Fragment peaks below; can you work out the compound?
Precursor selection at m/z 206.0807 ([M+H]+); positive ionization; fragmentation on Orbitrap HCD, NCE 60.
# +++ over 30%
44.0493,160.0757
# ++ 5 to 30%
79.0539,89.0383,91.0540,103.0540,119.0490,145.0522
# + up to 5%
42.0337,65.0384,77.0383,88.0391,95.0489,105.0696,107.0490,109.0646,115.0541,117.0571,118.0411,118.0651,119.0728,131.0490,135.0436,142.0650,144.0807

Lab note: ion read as [M+H]+, so M = 206.0807 - 1.0073 = 205.0734 Da.
Filtering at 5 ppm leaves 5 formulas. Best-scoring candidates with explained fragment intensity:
C9H13F2NS -1.2 ppm, 53%
C11H11NO3 -2.3 ppm, 100%
C5H12N5O2P +2.7 ppm, 74%
m/z 160.0757 cannot arise from C5H12N5O2P, but from C11H11NO3 it is readily C10H10NO+.
Fragment-based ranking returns C11H11NO3; error = -2.3 ppm, RDBE = 7.
Sub-formulas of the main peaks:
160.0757 C10H10NO+, loss of formic acid (or H2O + CO) (CH2O2)
119.0490 C8H7O+, loss of C3H5NO2
103.0540 C8H7+, loss of C3H5NO3
91.0540 C7H7+, loss of C4H5NO3; benzyl/tropylium
89.0383 C7H5+, loss of C4H7NO3
79.0539 C6H7+, loss of C5H5NO3
44.0493 C2H6N+, loss of C9H6O3
The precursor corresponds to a C11H11NO3 species with structure CN1CC(C(=O)O)c2ccccc2C1=O.
